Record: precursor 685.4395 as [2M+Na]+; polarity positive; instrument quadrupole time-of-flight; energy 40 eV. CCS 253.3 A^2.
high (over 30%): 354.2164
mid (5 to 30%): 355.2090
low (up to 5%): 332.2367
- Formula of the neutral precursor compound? C19H29N3O2
